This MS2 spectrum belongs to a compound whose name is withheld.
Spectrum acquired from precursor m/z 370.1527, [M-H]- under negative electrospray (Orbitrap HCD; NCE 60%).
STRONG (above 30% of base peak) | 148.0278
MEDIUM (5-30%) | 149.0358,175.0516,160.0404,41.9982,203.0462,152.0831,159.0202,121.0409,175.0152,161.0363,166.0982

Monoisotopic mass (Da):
371.1594
Formula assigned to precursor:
C18H20N5O4-
Exercise: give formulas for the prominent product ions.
203.0462 C10H7N2O3-; 175.0516 C9H7N2O2-; 160.0404 C9H6NO2-; 159.0202 C8H3N2O2-; 152.0831 C7H10N3O-; 149.0358 C7H5N2O2-; 148.0278 C7H4N2O2-; 41.9982 CNO-
Formula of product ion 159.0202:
C8H3N2O2-
What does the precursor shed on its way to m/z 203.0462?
C8H13N3O
Any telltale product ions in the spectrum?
41.9982 = cyanate
Which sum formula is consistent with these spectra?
C18H21N5O4
Rings/DBs:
11
Groups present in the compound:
lactam; urea; benzene ring; piperidine
Structure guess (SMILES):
c1c(NC(=O)N2CCC(c3nc(C)no3)CC2)ccc2c1NC(=O)C(C)O2
